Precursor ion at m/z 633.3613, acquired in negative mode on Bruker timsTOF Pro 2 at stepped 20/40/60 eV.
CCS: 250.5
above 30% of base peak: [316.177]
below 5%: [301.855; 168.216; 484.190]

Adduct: [2M-H]-
Formula: C16H23N5O2
Fragments: 316.177 C16H22N5O2-
Rdbe: 8
